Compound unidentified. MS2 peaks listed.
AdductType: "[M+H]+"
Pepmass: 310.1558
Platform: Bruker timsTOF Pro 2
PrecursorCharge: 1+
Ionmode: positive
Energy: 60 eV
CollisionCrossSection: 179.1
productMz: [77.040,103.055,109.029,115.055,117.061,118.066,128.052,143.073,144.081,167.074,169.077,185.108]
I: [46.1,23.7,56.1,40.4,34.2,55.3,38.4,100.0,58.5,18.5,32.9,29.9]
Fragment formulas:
185.108 C12H13N2+, 169.077 C11H9N2+, 167.074 C12H9N+, 109.029 C6H5O2+, 77.040 C6H5+
Identify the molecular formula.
C18H19N3O2
Compute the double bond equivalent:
11
Which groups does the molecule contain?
amide; benzene ring; furan; pyrazole
Structure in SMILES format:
Cc1ccc(C(=O)NCc2c(C)nn(-c3ccccc3)c2C)o1
